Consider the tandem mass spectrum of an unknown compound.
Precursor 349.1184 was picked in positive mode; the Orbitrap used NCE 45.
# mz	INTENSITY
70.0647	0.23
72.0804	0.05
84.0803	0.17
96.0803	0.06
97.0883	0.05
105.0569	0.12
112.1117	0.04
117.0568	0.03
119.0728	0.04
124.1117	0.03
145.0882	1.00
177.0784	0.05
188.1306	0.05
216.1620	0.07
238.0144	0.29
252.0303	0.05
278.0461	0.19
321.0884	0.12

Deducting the [M+H]+ adduct from the precursor gives 349.1184 - 1.0073 = 348.1111 Da.
48 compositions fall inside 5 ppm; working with C15H19F3N2O2S (-2.3 ppm; RDBE 6).
With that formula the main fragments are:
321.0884 C13H16F3N2O2S+, loss of ethylene (C2H4)
278.0461 C11H11F3NO2S+, loss of pyrrolidine (C4H9N)
238.0144 C8H7F3NO2S+, loss of C7H13N
216.1620 C14H20N2+, loss of CF3O2S
145.0882 C10H11N+, loss of C5H9F3NO2S
105.0569 C7H7N+, loss of C8H13F3NO2S
96.0803 C6H10N+, loss of C9H10F3NO2S
84.0803 C5H10N+, loss of C10H10F3NO2S
70.0647 C4H8N+, loss of C11H12F3NO2S; pyrrolinium (proline/pyrrolidine immonium)
Substructures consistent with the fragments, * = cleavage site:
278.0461 *C1CCN(c2ccc(S(=O)(=O)C(F)(F)F)cc2)C1
216.1620 *c1ccc(N2CCC(N3CCCC3)C2)cc1
145.0882 *c1ccc(N2CCC(*)C2)cc1
84.0803 *C(*)N1CCCC1
Output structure O=S(=O)(c1ccc(N2CCC(N3CCCC3)C2)cc1)C(F)(F)F, formula C15H19F3N2O2S.
Some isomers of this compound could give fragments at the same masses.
